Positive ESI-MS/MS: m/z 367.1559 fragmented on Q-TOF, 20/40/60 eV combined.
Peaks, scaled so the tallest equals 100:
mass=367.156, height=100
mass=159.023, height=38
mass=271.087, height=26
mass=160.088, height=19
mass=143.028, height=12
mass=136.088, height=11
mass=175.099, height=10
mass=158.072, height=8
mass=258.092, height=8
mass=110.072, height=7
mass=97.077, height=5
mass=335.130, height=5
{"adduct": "[M+H]+", "neutral_mass": "366.1474", "precursor_ion": "C15H23N6O3S+", "fragments": "271.087 C10H15N4O3S+; 258.092 C10H16N3O3S+; 175.099 C9H11N4+; 160.088 C9H10N3+; 158.072 C9H8N3+; 143.028 C5H7N2OS+; 136.088 C7H10N3+; 110.072 C5H8N3+", "formula": "C15H22N6O3S", "rdbe": "8", "groups": "methoxy, sulfonamide, pyrrolidine, pyrazole", "smiles": "COC1CC(c2nc(C3CC3)n[nH]2)N(S(=O)(=O)c2cnn(C)c2C)C1"}
